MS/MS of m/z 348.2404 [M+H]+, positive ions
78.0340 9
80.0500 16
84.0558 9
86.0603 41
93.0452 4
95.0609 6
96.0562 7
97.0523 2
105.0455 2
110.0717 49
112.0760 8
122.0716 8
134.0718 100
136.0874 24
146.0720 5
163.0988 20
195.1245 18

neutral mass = 347.2321
candidate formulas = C18H29N5O2 (+2.9 ppm), C13H30ClN9 (+5.3 ppm), C23H29N3 (-8.7 ppm); 13 CHNOPSFCl formulas within 10 ppm
formula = C18H29N5O2
fragments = 195.1245 C9H15N4O+; 163.0988 C8H11N4+; 136.0874 C7H10N3+; 134.0718 C7H8N3+; 110.0717 C5H8N3+; 86.0603 C4H8NO+; 80.0500 C5H6N+; 78.0340 C5H4N+
smiles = COC1CC(c2nc(C)n[nH]2)N(CC(=O)N(C2CCCC2)C2CC2)C1
instrument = Bruker timsTOF Pro 2
collision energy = 60 eV
ccs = 188.0
